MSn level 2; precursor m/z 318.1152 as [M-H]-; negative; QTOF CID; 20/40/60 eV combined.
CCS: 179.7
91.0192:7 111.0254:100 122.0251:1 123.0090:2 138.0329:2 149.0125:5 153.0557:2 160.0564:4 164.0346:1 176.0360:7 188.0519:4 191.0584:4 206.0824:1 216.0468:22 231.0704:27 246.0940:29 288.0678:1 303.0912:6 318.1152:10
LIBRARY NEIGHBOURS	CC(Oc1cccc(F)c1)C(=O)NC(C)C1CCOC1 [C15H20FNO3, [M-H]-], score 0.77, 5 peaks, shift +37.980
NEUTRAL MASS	319.1220
CANDIDATE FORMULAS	C10H24ClFN3O3P (-1.0 ppm), C17H18FNO4 (+1.5 ppm), C10H15F6N5 (-2.2 ppm), C15H18ClN5O (+7.8 ppm), C12H16F3N5O2 (-9.8 ppm); 46 CHNOPSFCl formulas within 10 ppm
FORMULA	C17H18FNO4
FRAGMENTS	303.0912 C16H14FNO4-, 246.0940 C14H13FNO2-, 191.0584 C10H9NO3-, 111.0254 C6H4FO-, 91.0192 C6H3O-
NEUTRAL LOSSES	CH3 (a methyl radical) to 303.0912
SMILES	Fc1ccc(OC(C)C(=O)Nc2ccc(OC)c(OC)c2)cc1
